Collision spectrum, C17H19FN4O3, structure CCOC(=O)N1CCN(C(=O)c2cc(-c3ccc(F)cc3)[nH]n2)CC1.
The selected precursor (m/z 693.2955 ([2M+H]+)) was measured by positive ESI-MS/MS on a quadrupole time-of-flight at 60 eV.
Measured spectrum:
big peaks [30-100%]: [189.046 [C10H6FN2O+]]
mid-size peaks [5-30%]: [113.072 [C5H9N2O+], 159.113 [C7H15N2O2+]]
CCS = 273.0
